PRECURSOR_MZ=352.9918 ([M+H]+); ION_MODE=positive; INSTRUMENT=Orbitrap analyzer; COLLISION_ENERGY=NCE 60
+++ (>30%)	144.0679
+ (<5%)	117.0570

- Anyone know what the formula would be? C15H10Cl2N2O2S
- What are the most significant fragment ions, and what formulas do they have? 144.0679 C9H8N2+
- Substance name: 3,4-dichloro-N-(8-quinolinyl)benzenesulfonamide
- Report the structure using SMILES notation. O=S(=O)(Nc1cccc2cccnc12)c1ccc(Cl)c(Cl)c1
